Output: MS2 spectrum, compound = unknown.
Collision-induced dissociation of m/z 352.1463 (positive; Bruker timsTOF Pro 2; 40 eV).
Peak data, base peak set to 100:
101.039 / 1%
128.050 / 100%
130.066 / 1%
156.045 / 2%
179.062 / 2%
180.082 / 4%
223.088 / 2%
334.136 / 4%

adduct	[M+H]+
precursor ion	C20H19FN3O2+
neutral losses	H2O (water) to 334.136
formula	C20H18FN3O2
smiles	N(C(=O)c1ccc2ccccc2n1)c1cc(F)cc(N2CCOCC2)c1
name	N-[3-fluoro-5-(morpholin-4-yl)phenyl]quinoline-2-carboxamide
